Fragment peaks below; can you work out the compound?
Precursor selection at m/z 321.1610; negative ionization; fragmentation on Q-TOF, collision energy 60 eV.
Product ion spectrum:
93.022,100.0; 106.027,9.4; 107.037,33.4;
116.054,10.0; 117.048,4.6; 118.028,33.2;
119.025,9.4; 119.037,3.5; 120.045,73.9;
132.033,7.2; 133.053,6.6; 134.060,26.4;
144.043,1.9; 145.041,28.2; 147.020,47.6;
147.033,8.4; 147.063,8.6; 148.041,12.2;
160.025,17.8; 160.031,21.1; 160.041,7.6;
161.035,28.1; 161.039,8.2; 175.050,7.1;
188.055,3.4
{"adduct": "[M-H]-", "formula": "C20H22N2O2", "smiles": "Cc1ccccc1C1CC(N(C(=O)c2cncc(O)c2)C2CC2)C1"}
